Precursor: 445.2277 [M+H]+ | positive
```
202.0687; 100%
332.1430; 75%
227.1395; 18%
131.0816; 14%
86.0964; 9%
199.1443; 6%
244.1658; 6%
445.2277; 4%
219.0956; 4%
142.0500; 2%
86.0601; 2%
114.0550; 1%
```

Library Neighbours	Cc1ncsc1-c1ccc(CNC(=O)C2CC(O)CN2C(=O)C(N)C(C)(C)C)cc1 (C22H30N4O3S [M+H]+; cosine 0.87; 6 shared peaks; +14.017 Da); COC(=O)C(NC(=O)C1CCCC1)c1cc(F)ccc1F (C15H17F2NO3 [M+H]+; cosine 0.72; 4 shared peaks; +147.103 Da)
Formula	C23H32N4O3S
Fragments	332.1430 C17H22N3O2S+, 227.1395 C11H19N2O3+, 202.0687 C12H12NS+
Rdbe	10
Groups	amide, alcohol, primary amine, benzene ring, pyrrolidine, thiazole
Smiles	Cc1ncsc1-c1ccc(C(C)NC(=O)C2CC(O)CN2C(=O)C(N)C(C)(C)C)cc1
Name	E3 ligase Ligand 1A
Instrument	Orbitrap ID-X
Collision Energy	NCE 20
